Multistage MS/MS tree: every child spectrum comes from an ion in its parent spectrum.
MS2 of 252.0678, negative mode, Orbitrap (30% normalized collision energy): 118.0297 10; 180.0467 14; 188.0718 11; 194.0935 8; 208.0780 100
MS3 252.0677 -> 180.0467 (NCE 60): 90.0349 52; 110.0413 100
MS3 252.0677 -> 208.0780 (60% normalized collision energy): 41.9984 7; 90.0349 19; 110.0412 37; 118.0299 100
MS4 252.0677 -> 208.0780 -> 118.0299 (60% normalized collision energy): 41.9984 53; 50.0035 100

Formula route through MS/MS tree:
C12H11FNO4- -(C3H4O2)-> C9H7FNO2-
C12H11FNO4- -(CO2)-> C11H11FNO2- -(C4H7FO)-> C7H4NO-
{"adduct": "[M-H]-", "formula": "C12H12FNO4", "smiles": "O=C(O)c1ccc(F)c(NC(=O)C2CCCO2)c1", "name": "4-fluoro-3-[(2S)-oxolane-2-amido]benzoic acid"}
